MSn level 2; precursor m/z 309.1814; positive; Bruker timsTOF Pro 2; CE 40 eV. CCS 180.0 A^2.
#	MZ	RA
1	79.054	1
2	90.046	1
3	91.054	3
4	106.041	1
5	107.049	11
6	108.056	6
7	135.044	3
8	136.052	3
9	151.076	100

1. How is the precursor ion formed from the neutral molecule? [M+H]+
2. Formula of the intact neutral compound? C16H24N2O4
3. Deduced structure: COc1ccc(CN2CCN(CCC(=O)O)CC2)cc1OC
4. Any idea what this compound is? 3-{4-[(3,4-dimethoxyphenyl)methyl]piperazin-1-yl}propanoic acid
